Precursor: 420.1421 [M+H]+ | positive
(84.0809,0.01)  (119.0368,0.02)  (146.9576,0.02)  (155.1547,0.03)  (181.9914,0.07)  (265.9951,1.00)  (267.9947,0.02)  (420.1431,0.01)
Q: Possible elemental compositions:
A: C20H25N3O3S2 (+2.6 ppm), C12H24ClF2N7O3S (+7.2 ppm), C16H27ClN5O2PS (+8.7 ppm); 175 CHNOPSFCl formulas within 10 ppm
Q: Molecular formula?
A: C20H25N3O3S2
Q: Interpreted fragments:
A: 265.9951 C11H8NO3S2+; 181.9914 C7H4NO3S+
Q: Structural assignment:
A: O=C(c1ccc(NS(=O)(=O)c2cccs2)cc1)N1CCC(N2CCCC2)CC1
Q: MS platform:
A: Bruker timsTOF Pro 2
Q: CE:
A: 40 eV
Q: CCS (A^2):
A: 203.8
